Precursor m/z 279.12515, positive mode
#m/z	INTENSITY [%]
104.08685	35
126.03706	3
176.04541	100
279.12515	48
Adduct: [M+H]+
Formula: C13H15FN4O2
Fragments: 176.04541 C8H6N3O2+; 104.08685 C5H11FN+
Smiles: O=C1NCc2cc(NC(=O)N3CCCC(F)C3)cnc21
Instrument: Orbitrap ID-X
Collision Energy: 20% (normalized)
